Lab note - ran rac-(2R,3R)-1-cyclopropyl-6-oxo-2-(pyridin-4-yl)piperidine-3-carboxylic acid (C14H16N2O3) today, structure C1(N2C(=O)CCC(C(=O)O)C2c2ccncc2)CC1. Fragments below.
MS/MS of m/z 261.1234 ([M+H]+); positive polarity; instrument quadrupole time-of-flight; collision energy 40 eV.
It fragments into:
80.0502 = 813 [C5H6N+] / 106.0657 = 319 [C7H8N+] / 118.0658 = 259 [C8H8N+] / 130.0658 = 233 [C9H8N+] / 132.0812 = 296 [C9H10N+] / 160.0765 = 999 [C10H10NO+] / 175.0873 = 401 [C10H11N2O+]
Collision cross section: 163.1
